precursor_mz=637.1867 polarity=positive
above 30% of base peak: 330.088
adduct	[2M+Na]+
formula	C14H17N3O3S
fragments	330.088 C14H17N3NaO3S+
instrument	Bruker timsTOF Pro 2
collision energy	stepped 20/40/60 eV
ccs	241.1
